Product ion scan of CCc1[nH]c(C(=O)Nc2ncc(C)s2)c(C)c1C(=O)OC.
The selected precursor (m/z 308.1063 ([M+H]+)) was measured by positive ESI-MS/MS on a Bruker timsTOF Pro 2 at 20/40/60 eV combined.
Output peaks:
# DOMINANT (30-100%)
115.033, 194.082
# INTERMEDIATE (5-30%)
134.061, 162.056
# MINOR (0-5%)
73.012, 77.040, 79.055, 88.022, 106.066, 141.012
Ion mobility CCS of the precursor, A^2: 261.9
